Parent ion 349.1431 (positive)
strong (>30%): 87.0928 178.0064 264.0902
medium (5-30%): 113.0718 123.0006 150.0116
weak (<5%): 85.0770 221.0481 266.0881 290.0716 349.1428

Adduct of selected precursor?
[M+H]+
Molecular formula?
C17H21ClN4O2
Formula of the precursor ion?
C17H22ClN4O2+
DBE:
9
Canonical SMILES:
[nH]1c(C(=O)N2CCN(C(=O)NC(C)C)CC2)cc2cc(Cl)ccc12
Which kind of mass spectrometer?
Bruker timsTOF Pro 2
Energy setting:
stepped 20/40/60 eV
Collision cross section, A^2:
257.6
